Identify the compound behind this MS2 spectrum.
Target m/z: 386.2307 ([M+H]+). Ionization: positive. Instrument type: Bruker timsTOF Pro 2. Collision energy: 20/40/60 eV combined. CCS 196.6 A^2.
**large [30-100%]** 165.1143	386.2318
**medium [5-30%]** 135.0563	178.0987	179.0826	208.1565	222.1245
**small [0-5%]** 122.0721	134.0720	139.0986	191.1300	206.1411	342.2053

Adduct [M+H]+ -> M = 386.2307 - 1.0073 = 385.2234 Da
formula_candidates=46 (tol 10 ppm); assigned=C19H27N7O2; error=+2.1 ppm; rdbe=10
How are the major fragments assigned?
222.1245 C11H16N3O2+, loss of C8H12N4
208.1565 C10H18N5+, loss of C9H10N2O2
179.0826 C9H11N2O2+, loss of C10H17N5
178.0987 C9H12N3O+, loss of C10H16N4O
165.1143 C8H13N4+, loss of C11H15N3O2
139.0986 C6H11N4+, loss of C13H17N3O2
135.0563 C7H7N2O+, loss of C12H21N5O
Correct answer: CC1Cc2c(C(=O)N3CCN(c4ccnc(N(C)C)n4)CC3)n[nH]c2C(C)O1 with formula C19H27N7O2
